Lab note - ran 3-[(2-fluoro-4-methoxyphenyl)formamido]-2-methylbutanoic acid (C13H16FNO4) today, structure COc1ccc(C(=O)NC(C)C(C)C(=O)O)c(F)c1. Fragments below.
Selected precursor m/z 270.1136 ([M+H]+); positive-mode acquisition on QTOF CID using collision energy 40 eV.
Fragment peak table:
77.039:3 95.029:8 97.045:3 110.016:7 125.041:2 153.035:100
Collision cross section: 155.9
